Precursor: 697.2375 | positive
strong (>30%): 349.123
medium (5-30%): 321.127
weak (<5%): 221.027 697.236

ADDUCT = [2M+H]+
FORMULA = C17H20N2O4S
PRECURSOR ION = C34H41N4O8S2+
FRAGMENTS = 221.027 C11H9O3S+
SMILES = c1(OC)ccc(S(=O)(=O)N2CCNC(=O)C2CC)c2ccccc12
NAME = 3-ethyl-4-[(4-methoxynaphthalen-1-yl)sulfonyl]piperazin-2-one
INSTRUMENT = Bruker timsTOF Pro 2
COLLISION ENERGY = 20 eV
CCS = 256.4
